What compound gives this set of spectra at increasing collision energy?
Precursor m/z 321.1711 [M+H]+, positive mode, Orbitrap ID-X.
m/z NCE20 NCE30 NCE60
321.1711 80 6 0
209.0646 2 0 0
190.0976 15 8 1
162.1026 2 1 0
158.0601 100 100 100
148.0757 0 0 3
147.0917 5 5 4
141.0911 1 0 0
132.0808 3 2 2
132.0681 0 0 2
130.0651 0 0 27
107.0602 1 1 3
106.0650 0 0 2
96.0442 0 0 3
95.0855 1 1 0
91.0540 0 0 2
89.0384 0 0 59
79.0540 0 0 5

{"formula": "C19H20N4O", "smiles": "Cn1c(C(=O)NC2CCN(c3ccccn3)C2)cc2ccccc21"}
